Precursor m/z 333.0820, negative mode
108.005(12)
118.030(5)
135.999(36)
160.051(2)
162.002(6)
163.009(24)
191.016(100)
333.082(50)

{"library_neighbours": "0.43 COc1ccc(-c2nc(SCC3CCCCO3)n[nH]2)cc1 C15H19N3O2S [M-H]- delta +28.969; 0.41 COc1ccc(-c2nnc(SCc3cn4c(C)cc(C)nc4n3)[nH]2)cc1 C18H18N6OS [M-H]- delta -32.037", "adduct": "[M-H]-", "formula": "C18H14N4OS", "rdbe": "14", "smiles": "c12cccnc1ccc(CSc1nnc(-c3ccccc3O)[nH]1)c2", "instrument": "Bruker timsTOF Pro 2", "collision_energy": "20/40/60 eV combined", "ccs": "178.8"}
